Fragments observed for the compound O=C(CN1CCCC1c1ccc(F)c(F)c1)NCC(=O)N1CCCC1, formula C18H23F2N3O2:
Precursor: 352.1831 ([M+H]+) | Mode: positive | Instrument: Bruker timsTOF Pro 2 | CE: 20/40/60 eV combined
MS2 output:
DOMINANT (over 30%): 127.036 [C7H5F2+], 167.067 [C10H9F2+], 196.094 [C11H12F2N+] | INTERMEDIATE (5 to 30%): 129.103 [C6H13N2O+], 147.061 [C10H8F+], 352.184 [C18H24F2N3O2+] | MINOR (up to 5%): 68.050 [C4H6N+], 72.081 [C4H10N+], 152.043 [C9H6F2+], 165.051 [C10H7F2+], 281.110 [C14H15F2N2O2+]
CCS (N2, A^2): 181.8
